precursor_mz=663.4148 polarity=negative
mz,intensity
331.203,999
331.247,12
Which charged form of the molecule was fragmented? [2M-H]-. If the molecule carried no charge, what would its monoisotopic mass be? 332.2100. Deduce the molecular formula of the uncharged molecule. C19H28N2O3. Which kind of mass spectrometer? Bruker timsTOF Pro 2. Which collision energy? 40 eV. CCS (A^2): 252.0.
